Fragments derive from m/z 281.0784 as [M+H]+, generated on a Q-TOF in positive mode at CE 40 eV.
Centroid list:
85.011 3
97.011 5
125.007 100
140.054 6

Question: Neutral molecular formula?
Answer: C13H16N2OS2
Question: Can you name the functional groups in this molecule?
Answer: amide; thiophene; thiazole
Question: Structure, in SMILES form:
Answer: CCc1nc(CCNC(=O)c2ccc(C)s2)cs1
